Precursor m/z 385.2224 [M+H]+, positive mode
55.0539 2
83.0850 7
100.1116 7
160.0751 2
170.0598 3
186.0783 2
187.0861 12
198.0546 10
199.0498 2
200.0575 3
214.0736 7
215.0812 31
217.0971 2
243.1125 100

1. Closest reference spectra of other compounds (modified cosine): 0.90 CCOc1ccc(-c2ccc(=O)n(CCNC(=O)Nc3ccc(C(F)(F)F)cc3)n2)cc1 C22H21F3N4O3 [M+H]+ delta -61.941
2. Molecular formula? C21H28N4O3
3. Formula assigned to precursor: C21H29N4O3+
4. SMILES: c1cc(-c2ccc(=O)n(CCNC(=O)NC3CCCCC3)n2)ccc1OCC
5. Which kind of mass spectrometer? Orbitrap ID-X
6. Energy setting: NCE 60%
